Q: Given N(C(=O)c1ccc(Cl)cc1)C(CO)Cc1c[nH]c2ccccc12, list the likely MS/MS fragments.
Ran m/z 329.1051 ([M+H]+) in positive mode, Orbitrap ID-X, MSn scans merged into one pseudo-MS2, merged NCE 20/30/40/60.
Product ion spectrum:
- s (> 30 %): 128.0620 [C10H8+], 129.0699 [C10H9+], 130.0651 [C9H8N+], 156.0808 [C11H10N+]
- m (5–30 %): 77.0385 [C6H5+], 95.0491, 103.0542, 138.9946 [C7H4ClO+]
